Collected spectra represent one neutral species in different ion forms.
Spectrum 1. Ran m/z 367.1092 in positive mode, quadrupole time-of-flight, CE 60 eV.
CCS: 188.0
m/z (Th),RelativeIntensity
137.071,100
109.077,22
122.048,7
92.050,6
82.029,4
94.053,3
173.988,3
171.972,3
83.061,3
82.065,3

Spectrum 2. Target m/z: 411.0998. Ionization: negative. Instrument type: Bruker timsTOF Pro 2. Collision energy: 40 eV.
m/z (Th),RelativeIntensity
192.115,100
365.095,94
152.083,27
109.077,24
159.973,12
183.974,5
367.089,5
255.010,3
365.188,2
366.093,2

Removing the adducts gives 366.1019 from 367.1092 as [M+H]+, 366.1016 from 411.0998 as [M+HCOO]-.
Q: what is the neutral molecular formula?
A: C17H20Cl2N4O
Q: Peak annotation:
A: from the [M+HCOO]- precursor, 365.095 C17H19Cl2N4O-; 192.115 C10H14N3O-; 159.973 C6H4Cl2N-; 152.083 C7H10N3O-; 109.077 C6H9N2-
Q: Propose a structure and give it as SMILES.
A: CCc1nn(C)cc1C(=O)NC1CCN(c2ccc(Cl)cc2Cl)C1
